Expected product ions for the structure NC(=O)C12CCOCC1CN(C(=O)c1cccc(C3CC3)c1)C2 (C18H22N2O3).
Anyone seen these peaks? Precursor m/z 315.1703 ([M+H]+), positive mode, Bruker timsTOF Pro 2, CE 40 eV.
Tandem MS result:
91.055 8 C7H7+
115.055 23 C9H7+
117.071 18 C9H9+
145.066 100 C10H9O+
